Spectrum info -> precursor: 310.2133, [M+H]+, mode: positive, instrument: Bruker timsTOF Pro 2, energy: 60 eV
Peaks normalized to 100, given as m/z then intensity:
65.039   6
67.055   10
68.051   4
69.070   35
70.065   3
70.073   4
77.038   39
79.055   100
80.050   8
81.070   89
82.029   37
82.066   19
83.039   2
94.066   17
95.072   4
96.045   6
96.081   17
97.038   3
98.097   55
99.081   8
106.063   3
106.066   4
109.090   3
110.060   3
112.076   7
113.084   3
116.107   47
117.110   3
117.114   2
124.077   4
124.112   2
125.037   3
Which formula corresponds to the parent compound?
C16H27N3O3
What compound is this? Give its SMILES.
CCC(CC)c1cc(CNC(=O)N2CCC(CO)CC2)on1
What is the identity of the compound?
4-(hydroxymethyl)-N-{[3-(pentan-3-yl)-1,2-oxazol-5-yl]methyl}piperidine-1-carboxamide
